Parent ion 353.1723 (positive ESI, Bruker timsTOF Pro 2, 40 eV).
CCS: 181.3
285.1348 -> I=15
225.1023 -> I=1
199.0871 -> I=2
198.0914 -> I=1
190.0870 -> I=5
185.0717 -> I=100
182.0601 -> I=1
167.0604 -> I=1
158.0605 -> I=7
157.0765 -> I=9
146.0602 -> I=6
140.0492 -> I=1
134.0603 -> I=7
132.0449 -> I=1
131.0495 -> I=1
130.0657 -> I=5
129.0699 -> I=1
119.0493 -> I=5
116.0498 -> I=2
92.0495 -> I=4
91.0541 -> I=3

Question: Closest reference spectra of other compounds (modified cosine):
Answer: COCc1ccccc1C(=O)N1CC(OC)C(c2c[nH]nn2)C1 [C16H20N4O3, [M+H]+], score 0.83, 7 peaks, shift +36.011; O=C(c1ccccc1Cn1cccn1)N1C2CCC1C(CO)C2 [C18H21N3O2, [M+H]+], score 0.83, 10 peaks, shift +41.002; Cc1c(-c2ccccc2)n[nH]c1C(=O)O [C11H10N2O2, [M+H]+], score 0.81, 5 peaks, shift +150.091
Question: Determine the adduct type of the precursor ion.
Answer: [M+H]+
Question: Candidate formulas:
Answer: C18H20N6O2 (+0.7 ppm), C14H28N2O6S (-5.1 ppm), C12H22F2N6O4 (-5.8 ppm), C13H26FN4O4P (-7.2 ppm), C11H25N6O5P (+7.4 ppm); 59 CHNOPSFCl formulas within 10 ppm
Question: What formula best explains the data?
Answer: C18H20N6O2
Question: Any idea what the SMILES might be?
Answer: c1[nH]nnc1C1CN(C(=O)c2ccccc2Cn2cccn2)CC1OC
